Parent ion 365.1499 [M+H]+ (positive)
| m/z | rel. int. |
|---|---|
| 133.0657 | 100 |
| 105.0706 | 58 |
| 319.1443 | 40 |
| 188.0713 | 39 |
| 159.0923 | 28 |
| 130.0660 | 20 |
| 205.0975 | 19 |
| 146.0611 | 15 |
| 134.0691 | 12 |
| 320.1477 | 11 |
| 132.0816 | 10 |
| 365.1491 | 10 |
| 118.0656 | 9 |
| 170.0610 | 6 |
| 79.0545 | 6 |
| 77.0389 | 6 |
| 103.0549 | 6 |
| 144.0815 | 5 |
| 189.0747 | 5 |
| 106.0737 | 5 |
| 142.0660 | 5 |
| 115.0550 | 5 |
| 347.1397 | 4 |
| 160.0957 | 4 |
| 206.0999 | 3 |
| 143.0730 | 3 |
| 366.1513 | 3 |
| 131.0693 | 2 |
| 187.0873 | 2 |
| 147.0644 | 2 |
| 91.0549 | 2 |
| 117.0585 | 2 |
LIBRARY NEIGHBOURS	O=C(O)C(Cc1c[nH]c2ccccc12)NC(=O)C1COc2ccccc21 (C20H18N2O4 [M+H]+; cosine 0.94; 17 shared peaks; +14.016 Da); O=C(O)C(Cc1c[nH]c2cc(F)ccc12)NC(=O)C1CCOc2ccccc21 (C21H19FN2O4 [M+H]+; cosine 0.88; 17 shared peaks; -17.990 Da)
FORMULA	C21H20N2O4
PRECURSOR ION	C21H21N2O4+
FRAGMENTS	319.1443 C20H19N2O2+; 133.0657 C9H9O+; 105.0706 C8H9+
SMILES	O=C(O)C(Cc1c[nH]c2ccccc12)NC(=O)C1CCOc2ccccc21
INSTRUMENT	Bruker timsTOF Pro 2
COLLISION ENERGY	stepped 20/40/60 eV
CCS	179.6
